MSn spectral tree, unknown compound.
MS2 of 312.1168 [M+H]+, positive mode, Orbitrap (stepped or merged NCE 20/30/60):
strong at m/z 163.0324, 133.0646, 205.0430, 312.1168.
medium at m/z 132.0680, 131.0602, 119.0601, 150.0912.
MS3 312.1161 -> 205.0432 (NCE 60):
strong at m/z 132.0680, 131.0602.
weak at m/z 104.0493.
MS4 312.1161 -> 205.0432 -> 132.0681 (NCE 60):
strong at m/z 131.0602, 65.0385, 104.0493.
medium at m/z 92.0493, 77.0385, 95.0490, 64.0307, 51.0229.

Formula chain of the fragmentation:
C17H18N3OS+ -(C7H9N)-> C10H9N2OS+ -(C2HOS)-> C8H8N2+
{"formula": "C17H17N3OS", "smiles": "Cc1ccc(NC(=O)CSCc2nc3ccccc3[nH]2)cc1"}
